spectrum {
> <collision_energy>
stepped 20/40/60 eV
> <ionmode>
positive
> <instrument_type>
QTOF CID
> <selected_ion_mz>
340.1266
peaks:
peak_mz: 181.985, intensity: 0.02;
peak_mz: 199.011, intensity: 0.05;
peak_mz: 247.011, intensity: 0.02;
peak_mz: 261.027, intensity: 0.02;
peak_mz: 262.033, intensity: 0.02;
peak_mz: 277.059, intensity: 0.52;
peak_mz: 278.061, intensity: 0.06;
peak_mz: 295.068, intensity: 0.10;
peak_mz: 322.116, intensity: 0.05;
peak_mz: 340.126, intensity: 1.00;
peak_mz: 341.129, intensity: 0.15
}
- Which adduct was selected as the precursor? [M+H]+
- Possible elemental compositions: C21H19ClFN (+0.9 ppm), C14H21N5OS2 (+1.7 ppm), C17H20F2NO2P (-1.9 ppm), C13H17N5O6 (+4.2 ppm), C11H19F2N5O3S (+4.9 ppm); 63 CHNOPSFCl formulas within 10 ppm
- Which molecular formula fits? C14H21N5OS2
- Can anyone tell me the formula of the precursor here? C14H22N5OS2+
- Main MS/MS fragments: 322.116 C14H20N5S2+, 295.068 C12H15N4OS2+, 277.059 C12H13N4S2+, 199.011 C6H7N4S2+
- Please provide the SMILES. CSc1nc2ncnc(N3CCCC(O)(CN(C)C)C3)c2s1
- Name: 3-[(dimethylamino)methyl]-1-[2-(methylsulfanyl)-[1,3]thiazolo[4,5-d]pyrimidin-7-yl]piperidin-3-ol
